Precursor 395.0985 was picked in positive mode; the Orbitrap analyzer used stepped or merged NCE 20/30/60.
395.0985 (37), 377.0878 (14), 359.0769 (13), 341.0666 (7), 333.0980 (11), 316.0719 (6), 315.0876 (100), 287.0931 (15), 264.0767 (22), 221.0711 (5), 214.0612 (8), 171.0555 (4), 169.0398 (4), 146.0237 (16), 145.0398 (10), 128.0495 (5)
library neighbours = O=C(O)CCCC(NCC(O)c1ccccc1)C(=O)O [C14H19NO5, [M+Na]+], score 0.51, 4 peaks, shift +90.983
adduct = [M+H]+
formula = C19H14N4O6
fragments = 377.0878 C19H13N4O5+; 359.0769 C19H11N4O4+; 341.0666 C19H9N4O3+; 333.0980 C18H13N4O3+; 316.0719 C18H10N3O3+; 315.0876 C18H11N4O2+; 287.0931 C17H11N4O+; 214.0612 C11H8N3O2+
neutral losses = H2O (water) to 377.0878; H4O2 (two waters) to 359.0769
smiles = n1c(C(=O)O)cc(Nc2ccccc2C(=O)O)nc1Nc1ccccc1C(=O)O
